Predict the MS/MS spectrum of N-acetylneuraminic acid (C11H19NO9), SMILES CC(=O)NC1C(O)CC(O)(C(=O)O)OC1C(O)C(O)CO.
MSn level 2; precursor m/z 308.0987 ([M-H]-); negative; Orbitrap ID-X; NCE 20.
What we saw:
MAJOR (over 30%):
87.0084
MODERATE (5 to 30%):
119.0347, 170.0458
MINOR (up to 5%):
98.0609, 101.0241, 308.0989
